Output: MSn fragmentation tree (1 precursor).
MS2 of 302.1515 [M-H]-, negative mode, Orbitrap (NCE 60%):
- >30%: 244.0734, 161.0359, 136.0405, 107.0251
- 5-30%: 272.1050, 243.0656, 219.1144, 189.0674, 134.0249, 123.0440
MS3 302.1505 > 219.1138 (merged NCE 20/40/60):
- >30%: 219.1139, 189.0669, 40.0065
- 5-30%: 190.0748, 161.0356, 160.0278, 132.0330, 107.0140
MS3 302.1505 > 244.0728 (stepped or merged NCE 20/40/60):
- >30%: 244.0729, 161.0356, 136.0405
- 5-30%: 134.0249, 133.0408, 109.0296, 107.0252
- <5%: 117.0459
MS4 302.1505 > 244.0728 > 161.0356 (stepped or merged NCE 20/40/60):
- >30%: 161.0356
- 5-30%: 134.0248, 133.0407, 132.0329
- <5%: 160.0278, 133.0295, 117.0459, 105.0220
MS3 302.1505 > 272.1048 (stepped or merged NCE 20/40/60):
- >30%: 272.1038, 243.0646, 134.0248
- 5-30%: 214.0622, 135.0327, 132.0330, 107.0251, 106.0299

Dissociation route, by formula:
C16H20N3O3- -(C4H10)-> C12H10N3O3-
C16H20N3O3- -(C2H6)-> C14H14N3O3-
FORMULA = C16H21N3O3
SMILES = CCOc1ccc(CNc2nc(=O)cc(C)[nH]2)cc1OCC
